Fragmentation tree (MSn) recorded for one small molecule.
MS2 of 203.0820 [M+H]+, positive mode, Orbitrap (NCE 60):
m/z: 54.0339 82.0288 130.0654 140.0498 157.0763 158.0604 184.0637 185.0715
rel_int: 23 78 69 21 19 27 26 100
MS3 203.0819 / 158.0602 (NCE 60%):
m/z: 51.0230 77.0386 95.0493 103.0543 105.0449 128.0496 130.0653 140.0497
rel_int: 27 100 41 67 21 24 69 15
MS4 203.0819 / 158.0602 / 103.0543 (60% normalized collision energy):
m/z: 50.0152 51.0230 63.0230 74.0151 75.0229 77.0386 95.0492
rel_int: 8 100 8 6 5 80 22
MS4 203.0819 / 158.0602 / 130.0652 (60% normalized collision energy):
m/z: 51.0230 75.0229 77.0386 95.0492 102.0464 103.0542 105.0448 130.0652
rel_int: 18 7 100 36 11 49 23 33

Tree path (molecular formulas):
C11H11N2O2+, minus CH3NO gives C10H8NO+, minus C2HNO gives C8H7+
C11H11N2O2+, minus CH3NO gives C10H8NO+, minus CO gives C9H8N+
{"formula": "C11H10N2O2", "class": "Diazanaphthalenes / Benzodiazines", "smiles": "O=c1c2ccccc2nc2n1CCC2O", "name": "Vasicinone"}
